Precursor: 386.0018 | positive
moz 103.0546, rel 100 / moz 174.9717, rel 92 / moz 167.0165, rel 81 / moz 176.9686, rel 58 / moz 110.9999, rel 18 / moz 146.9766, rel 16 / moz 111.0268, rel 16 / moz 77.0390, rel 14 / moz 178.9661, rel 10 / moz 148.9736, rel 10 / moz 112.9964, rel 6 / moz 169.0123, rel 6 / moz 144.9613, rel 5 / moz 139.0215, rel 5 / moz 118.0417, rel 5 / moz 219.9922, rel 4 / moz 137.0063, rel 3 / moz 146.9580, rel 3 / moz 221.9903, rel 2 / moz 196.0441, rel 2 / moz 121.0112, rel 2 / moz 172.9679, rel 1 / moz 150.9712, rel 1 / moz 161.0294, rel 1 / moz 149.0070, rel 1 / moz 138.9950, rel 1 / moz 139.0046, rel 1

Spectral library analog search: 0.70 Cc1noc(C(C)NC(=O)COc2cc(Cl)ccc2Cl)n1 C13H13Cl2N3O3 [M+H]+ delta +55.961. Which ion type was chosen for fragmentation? [M+H]+. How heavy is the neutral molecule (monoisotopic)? 384.9942. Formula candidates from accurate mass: C15H4F5N3O2S (+0.2 ppm), C16H13Cl2NO4S (+0.8 ppm), C15H11Cl2FN3O2P (-1.2 ppm), C14H9ClFN3O5S (+2.5 ppm), C18H9ClFN3S2 (+9.0 ppm); 172 CHNOPSFCl formulas within 10 ppm. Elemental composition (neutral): C16H13Cl2NO4S. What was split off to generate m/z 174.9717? C9H9NO3S. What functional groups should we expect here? amide, sulfone, benzene ring, aryl chloride. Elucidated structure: O=C(COc1ccc(Cl)cc1Cl)NC1CS(=O)(=O)c2ccccc21. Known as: 2-(2,4-dichlorophenoxy)-N-(1,1-dioxo-2,3-dihydro-1lambda6-benzothiophen-3-yl)acetamide. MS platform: Bruker timsTOF Pro 2. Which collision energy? 40 eV. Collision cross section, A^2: 182.1.
